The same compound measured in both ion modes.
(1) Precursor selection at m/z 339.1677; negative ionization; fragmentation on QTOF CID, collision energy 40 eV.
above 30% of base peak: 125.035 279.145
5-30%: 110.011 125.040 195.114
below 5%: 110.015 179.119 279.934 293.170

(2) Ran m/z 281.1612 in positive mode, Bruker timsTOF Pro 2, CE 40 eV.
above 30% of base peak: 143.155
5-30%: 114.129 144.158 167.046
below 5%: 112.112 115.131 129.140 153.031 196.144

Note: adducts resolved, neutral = 280.1538 from 339.1677 as [M+CH3COO]-; 280.1539 from 281.1612 as [M+H]+.
Formula	C13H20N4O3
Fragments	from the [M+H]+ precursor, 167.046 C7H7N2O3+; 153.031 C6H5N2O3+
Smiles	COc1ncnc(OC)c1C(=O)NCC1CCCNC1
Name	4,6-dimethoxy-N-[(piperidin-3-yl)methyl]pyrimidine-5-carboxamide
